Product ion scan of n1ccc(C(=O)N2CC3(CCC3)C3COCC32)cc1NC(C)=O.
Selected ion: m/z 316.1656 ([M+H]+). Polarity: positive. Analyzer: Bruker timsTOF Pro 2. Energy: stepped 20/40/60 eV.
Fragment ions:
M/Z  Relative intensity
93.045  4.7
94.053  2.3
95.061  4.9
121.041  4.9
123.056  4.2
135.057  3.6
163.051  11.8
180.103  2.7
246.125  17.0
257.129  5.8
274.156  22.5
275.154  4.3
298.156  4.7
316.167  100.0
